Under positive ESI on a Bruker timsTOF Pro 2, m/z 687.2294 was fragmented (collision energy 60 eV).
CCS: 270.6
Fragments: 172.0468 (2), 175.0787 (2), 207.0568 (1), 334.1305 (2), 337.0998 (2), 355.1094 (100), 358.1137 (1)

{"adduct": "[2M+Na]+", "formula": "C17H20N2O3S", "rdbe": "9", "name": "3-[(2-tert-butyl-1,3-thiazol-4-yl)formamido]-2-phenylpropanoic acid", "smiles": "CC(C)(C)c1nc(C(=O)NCC(C(=O)O)c2ccccc2)cs1"}
